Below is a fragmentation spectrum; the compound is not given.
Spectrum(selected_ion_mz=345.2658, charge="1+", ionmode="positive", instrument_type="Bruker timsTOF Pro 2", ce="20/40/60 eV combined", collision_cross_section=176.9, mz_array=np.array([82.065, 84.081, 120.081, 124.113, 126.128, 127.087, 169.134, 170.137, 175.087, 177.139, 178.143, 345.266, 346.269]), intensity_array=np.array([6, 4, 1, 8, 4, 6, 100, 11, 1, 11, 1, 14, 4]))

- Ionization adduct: [M+H]+
- Suggest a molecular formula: C20H32N4O
- Putative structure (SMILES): CCCN1CCC(CNC(=O)N2CCCN(c3ccccc3)CC2)C1
